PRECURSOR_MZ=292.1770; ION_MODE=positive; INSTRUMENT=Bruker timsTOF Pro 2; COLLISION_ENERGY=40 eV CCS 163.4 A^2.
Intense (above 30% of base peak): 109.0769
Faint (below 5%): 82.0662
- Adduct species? [M+H]+
- Top-ranked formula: C14H21N5O2
- Annotated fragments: 109.0769 C6H9N2+, 82.0662 C5H8N+
- Neutral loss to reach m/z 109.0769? C8H13N3O2
- Which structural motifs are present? tertiary amine; morpholine; pyrazole
- What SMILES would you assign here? Cc1noc(C2C(C)OCCN2Cc2cnn(C)c2C)n1
